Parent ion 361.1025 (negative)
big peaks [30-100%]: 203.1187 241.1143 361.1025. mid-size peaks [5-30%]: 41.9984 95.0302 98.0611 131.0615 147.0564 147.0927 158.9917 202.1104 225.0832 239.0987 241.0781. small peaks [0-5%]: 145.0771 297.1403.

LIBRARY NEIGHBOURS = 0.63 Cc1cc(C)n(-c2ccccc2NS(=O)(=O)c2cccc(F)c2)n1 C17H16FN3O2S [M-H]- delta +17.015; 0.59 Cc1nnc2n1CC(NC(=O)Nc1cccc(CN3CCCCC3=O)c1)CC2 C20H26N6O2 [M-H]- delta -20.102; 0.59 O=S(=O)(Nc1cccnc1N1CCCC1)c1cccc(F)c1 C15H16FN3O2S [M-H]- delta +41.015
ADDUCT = [M-H]-
NEUTRAL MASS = 362.1100
FORMULA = C18H19FN2O3S
FRAGMENTS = 203.1187 C12H15N2O-; 147.0927 C9H11N2-; 131.0615 C8H7N2-
SMILES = Cc1ccc(NS(=O)(=O)c2ccc(F)cc2)cc1N1CCCCC1=O
INSTRUMENT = Orbitrap ID-X, MSn scans merged into one pseudo-MS2
COLLISION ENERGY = NCE 20/40/60 merged
